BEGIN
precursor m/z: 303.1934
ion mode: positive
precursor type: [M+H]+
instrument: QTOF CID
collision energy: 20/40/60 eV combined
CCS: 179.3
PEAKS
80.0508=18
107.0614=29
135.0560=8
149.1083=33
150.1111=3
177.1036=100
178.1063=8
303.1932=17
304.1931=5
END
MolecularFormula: C15H22N6O. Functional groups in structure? amide; pyrazole. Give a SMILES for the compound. CCCn1ncc(C(=O)NCc2nnc(C)n2C)c1C1CC1.
